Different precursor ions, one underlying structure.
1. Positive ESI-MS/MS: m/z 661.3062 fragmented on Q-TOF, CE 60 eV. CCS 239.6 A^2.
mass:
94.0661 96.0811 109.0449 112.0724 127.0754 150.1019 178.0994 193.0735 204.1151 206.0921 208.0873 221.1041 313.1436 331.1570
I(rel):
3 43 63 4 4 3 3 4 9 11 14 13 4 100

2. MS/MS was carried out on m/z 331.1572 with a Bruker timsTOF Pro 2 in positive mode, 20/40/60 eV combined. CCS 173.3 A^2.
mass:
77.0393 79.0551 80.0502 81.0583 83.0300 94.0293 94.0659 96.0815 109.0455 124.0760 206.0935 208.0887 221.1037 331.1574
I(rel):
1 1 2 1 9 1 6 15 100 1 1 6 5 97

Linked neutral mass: 330.1495 from 661.3062 as [2M+H]+, 330.1499 from 331.1572 as [M+H]+
Q: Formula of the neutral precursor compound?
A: C17H19FN4O2
Q: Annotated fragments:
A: from the [2M+H]+ precursor, 331.1570 C17H20FN4O2+, 206.0921 C10H12N3O2+, 150.1019 C8H12N3+, 109.0449 C7H6F+, 96.0811 C6H10N+
Q: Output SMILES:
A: O=C(Cc1noc(C23CCC2CNC3)n1)NCc1cccc(F)c1
